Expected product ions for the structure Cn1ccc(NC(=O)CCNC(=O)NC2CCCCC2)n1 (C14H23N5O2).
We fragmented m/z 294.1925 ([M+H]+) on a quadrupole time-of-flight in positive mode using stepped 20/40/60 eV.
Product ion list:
| Peak m/z | INTENSITY | label |
| --- | --- | --- |
| 72.045 | 0.02 | C3H6NO+ |
| 81.045 | 0.05 | C4H5N2+ |
| 98.072 | 1.00 | C4H8N3+ |
| 100.113 | 0.02 | C6H14N+ |
| 122.072 | 0.17 | C6H8N3+ |
| 124.051 | 0.03 | C5H6N3O+ |
| 134.072 | 0.12 | C7H8N3+ |
| 140.082 | 0.13 | C6H10N3O+ |
| 152.082 | 0.18 | C7H10N3O+ |
| 169.109 | 0.66 | C7H13N4O+ |
| 177.078 | 0.02 | C8H9N4O+ |
| 195.088 | 0.10 | C8H11N4O2+ |
| 197.129 | 0.14 | C10H17N2O2+ |
